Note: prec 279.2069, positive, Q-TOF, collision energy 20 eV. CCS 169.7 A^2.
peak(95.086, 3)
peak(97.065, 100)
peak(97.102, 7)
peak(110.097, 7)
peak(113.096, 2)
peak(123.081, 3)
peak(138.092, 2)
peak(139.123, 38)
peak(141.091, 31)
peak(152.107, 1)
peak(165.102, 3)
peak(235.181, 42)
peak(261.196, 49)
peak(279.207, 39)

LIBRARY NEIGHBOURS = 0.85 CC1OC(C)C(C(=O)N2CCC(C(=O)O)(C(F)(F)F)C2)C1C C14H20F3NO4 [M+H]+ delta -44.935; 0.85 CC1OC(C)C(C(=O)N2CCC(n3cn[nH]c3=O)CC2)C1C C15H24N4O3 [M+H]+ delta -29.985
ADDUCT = [M+H]+
FORMULA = C16H26N2O2
SMILES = CC1OC(C)C(C(=O)NCC2(C#N)CCCCC2)C1C
